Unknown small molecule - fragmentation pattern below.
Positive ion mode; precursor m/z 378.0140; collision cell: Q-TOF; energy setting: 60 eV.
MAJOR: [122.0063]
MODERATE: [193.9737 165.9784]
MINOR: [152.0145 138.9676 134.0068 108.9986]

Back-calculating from [M+H]+, 378.0140 - 1.0073 yields a neutral mass of 377.0067 Da.
Accurate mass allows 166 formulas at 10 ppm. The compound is C16H12ClN3O2S2 (+2.1 ppm, 12 rings plus double bonds).
Major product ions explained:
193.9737 C8H4NOS2+, loss of C8H9ClN2O
165.9784 C7H4NS2+, loss of C9H9ClN2O2
Parts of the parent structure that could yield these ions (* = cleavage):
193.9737 *C(=O)c1csc(-c2cccs2)n1
165.9784 *c1csc(-c2cccs2)n1
Formula C16H12ClN3O2S2 - structure CNC(=O)c1ccc(Cl)c(NC(=O)c2csc(-c3cccs3)n2)c1.
